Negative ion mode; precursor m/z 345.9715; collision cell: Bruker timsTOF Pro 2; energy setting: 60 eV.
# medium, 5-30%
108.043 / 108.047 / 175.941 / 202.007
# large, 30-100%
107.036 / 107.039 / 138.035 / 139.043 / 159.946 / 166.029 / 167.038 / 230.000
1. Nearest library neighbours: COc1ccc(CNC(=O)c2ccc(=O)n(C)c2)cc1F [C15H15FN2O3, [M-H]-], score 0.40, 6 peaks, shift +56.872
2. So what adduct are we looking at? [M-H]-
3. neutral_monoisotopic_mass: 346.9786
4. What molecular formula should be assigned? C13H11Cl2NO4S
5. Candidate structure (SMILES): COc1c(S(=O)(=O)Nc2cccc(O)c2)ccc(Cl)c1Cl
